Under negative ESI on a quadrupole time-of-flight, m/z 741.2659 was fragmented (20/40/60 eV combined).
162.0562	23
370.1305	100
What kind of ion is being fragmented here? [2M-H]-
Give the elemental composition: C20H21NO6
Major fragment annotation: 370.1305 C20H20NO6-; 162.0562 C9H8NO2-
Count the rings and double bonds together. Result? 11
Elucidated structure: COc1ccc(C(CC(=O)O)NC(=O)c2ccc3c(c2)CCO3)cc1OC
